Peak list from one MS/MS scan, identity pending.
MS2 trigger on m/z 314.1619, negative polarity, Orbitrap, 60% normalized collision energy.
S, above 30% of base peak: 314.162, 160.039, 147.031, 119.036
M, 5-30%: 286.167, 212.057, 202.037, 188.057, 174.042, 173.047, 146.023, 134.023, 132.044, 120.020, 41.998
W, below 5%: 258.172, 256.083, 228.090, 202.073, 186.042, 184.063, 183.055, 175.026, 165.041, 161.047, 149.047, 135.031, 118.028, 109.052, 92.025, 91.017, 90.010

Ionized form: [M-H]-. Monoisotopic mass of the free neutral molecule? 315.1695. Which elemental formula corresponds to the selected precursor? C16H20N5O2-. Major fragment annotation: 286.167 C15H20N5O-, 212.057 C10H6N5O-, 188.057 C8H6N5O-, 174.042 C7H4N5O-, 147.031 C6H3N4O-, 132.044 C6H4N4-, 119.036 C5H3N4-, 41.998 CNO-. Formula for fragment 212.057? C10H6N5O-. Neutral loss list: CO (carbon monoxide) to 286.167. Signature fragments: 41.998 = cyanate. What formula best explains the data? C16H21N5O2. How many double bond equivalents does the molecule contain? 9. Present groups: amide, piperidine, pyrimidine. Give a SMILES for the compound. CC(C)(C)C1CCN(C(=O)c2nc3cncnc3[nH]c2=O)CC1.
